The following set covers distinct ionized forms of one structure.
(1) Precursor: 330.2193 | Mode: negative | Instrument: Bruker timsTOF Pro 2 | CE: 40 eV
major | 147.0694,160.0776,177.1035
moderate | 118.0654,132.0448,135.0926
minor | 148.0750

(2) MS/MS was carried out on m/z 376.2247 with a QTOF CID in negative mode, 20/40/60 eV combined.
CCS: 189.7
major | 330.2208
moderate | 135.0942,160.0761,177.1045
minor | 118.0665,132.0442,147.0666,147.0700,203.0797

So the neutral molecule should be 331.2266 from 330.2193 as [M-H]-, 331.2265 from 376.2247 as [M+HCOO]-.
Q: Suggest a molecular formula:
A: C19H29N3O2
Q: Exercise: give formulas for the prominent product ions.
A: from the [M-H]- precursor, 177.1035 C10H13N2O-, 160.0776 C10H10NO-, 147.0694 C9H9NO-, 135.0926 C8H11N2-, 118.0654 C8H8N-
Q: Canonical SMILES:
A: CC(=O)Nc1ccc(CCNC(=O)NC2CC(C)CC(C)C2)cc1
